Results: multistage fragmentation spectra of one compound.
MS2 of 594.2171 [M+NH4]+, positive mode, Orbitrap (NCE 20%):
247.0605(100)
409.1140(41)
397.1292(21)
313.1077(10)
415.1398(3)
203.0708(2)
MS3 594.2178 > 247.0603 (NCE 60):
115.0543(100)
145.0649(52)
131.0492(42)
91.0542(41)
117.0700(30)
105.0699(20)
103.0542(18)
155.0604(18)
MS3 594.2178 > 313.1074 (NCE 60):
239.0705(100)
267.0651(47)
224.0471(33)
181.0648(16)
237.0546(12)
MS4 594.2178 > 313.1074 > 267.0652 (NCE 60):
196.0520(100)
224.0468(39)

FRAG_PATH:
C28H36NO13+ -(C15H25NO8)-> C13H11O5+
C28H36NO13+ -(C10H19NO8)-> C18H17O5+ -(C2H6O)-> C16H11O4+
Q: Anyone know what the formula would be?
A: C28H32O13
Q: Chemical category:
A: Lignans, neolignans and related compounds / Lignan glycosides
Q: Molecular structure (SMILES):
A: O(C)c1c(OC)cc(C2c3cc4c(c(OC5OC(CO)C(O)C(O)C5O)c3CC3COC(=O)C32)OCO4)cc1OC
Q: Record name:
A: (-)-beta-Peltatin-5-o-beta-D-glucopyranoside
